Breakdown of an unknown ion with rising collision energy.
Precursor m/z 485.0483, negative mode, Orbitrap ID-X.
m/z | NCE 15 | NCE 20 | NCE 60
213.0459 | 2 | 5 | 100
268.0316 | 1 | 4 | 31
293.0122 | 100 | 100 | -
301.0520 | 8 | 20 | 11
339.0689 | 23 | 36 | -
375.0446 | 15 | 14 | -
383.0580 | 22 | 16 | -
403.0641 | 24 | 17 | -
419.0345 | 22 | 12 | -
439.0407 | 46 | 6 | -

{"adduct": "[M+HCOO]-", "formula": "C18H12ClF3N4O4", "name": "Delafloxacin", "smiles": "Nc1nc(-n2cc(C(=O)O)c(=O)c3cc(F)c(N4CC(O)C4)c(Cl)c32)c(F)cc1F"}
